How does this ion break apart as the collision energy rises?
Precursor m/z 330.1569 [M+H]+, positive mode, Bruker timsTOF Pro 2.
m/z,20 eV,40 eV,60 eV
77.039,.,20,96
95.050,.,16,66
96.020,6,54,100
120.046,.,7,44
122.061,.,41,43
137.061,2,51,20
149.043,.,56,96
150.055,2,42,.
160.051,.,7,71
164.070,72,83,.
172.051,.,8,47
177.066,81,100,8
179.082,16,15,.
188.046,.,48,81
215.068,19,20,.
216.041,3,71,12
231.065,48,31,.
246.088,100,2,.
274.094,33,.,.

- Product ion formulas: 274.094 C12H12N5O3+; 179.082 C9H11N2O2+; 177.066 C9H9N2O2+; 137.061 C8H9O2+; 95.050 C6H7O+; 77.039 C6H5+
- Determine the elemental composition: C16H19N5O3
- Compound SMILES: COc1ccc(-c2noc(-c3cn(C(C)(C)C)nn3)n2)c(OC)c1
